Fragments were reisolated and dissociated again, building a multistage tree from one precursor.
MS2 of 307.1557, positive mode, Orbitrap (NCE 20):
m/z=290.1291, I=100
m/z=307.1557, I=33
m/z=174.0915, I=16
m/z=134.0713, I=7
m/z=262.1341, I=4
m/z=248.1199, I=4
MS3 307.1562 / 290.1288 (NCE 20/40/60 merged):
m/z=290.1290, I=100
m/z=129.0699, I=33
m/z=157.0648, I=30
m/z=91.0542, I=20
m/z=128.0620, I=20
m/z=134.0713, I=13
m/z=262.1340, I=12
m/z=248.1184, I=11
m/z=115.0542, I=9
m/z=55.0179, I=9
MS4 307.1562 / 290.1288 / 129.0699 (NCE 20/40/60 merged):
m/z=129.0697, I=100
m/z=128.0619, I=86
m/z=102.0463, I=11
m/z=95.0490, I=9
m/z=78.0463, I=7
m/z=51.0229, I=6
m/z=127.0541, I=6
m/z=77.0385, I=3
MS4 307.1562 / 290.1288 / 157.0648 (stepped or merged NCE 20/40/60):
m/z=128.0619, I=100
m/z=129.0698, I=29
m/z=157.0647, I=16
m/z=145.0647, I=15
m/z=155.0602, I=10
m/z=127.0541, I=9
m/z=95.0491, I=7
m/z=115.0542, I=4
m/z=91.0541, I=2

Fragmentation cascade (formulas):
C18H19N4O+, minus H3N gives C18H16N3O+, minus C8H7N3O gives C10H9+
C18H19N4O+, minus H3N gives C18H16N3O+, minus C7H7N3 gives C11H9O+
What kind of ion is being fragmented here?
[M+H]+
Formula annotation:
C18H18N4O
Q: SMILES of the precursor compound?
C1CC(=O)NC(c2ccccc2)C1Nc1cc(C)c(C#N)cn1
